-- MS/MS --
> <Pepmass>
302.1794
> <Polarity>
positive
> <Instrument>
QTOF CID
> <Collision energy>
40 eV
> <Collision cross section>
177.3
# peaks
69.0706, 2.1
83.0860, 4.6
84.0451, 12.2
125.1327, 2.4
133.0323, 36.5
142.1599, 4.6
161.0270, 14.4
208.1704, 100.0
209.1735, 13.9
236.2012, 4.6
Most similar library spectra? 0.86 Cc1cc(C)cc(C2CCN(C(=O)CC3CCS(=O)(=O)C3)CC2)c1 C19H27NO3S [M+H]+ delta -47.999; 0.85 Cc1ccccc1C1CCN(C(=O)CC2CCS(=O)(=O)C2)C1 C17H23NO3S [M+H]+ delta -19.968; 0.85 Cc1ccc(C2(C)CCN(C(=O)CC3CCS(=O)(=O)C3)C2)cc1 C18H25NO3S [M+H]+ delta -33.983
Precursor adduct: [M+H]+
Monoisotopic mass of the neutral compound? 301.1712
Which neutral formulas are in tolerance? C11H26F2N3O2P (-3.1 ppm), C15H27NO3S (+3.2 ppm), C13H24FN5S (-5.1 ppm); 12 CHNOPSFCl formulas within 10 ppm
What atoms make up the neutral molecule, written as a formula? C15H27NO3S
The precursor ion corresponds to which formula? C15H28NO3S+
Exercise: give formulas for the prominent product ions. 208.1704 C13H22NO+, 161.0270 C6H9O3S+, 142.1599 C9H20N+, 133.0323 C5H9O2S+, 84.0451 C4H6NO+
Translate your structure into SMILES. CCC1CCC(CNC(=O)CC2CCS(=O)(=O)C2)CC1
